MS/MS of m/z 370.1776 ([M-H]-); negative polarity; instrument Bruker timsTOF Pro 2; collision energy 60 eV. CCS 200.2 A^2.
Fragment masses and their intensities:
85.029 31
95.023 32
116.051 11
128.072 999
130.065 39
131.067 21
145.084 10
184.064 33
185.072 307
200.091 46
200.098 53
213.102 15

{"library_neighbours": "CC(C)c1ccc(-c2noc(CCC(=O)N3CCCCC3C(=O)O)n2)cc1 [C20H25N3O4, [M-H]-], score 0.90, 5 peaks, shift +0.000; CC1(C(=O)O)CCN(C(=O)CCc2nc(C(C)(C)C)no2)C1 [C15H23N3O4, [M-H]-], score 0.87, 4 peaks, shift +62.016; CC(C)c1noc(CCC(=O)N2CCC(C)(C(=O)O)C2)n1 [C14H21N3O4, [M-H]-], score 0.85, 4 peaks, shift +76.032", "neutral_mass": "371.1845", "candidate_formulas": "C12H27ClFN7O3 (+0.2 ppm), C20H25N3O4 (+1.0 ppm), C21H21N7 (-2.6 ppm), C17H29ClF3NO2 (+2.7 ppm), C11H30N7O3PS (-5.3 ppm); 61 CHNOPSFCl formulas within 10 ppm", "formula": "C20H25N3O4", "fragments": "185.072 C11H9N2O-, 184.064 C11H8N2O-, 128.072 C6H10NO2-, 95.023 C4H3N2O-, 85.029 C4H5O2-", "smiles": "CC(C)c1ccc(-c2noc(CCC(=O)N3CCC(C)(C(=O)O)C3)n2)cc1"}
